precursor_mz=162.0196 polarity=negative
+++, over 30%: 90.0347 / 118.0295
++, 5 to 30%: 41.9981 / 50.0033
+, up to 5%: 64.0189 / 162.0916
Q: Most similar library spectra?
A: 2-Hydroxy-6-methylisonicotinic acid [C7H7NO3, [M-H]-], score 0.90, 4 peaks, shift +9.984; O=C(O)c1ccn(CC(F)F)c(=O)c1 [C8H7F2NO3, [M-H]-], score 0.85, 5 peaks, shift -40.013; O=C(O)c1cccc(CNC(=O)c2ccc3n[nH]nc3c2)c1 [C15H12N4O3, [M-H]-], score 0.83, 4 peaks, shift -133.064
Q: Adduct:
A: [M-H]-
Q: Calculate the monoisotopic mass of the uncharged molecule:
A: 163.0269
Q: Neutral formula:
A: C8H5NO3
Q: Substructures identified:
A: carboxylic acid; benzene ring
Q: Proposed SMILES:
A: O=C(O)c1onc2ccccc12
Q: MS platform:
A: Orbitrap ID-X, MSn scans merged into one pseudo-MS2
Q: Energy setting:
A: merged NCE 20/30/40/60
